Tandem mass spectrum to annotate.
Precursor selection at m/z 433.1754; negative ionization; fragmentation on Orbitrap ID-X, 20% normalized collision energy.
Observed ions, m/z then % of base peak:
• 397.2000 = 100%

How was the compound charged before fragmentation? [M+Cl]-. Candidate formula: C20H26N6O3. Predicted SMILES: CN1C(=O)CC(C(=O)NCc2cccnc2N2CCOCC2)C1c1nccn1C.
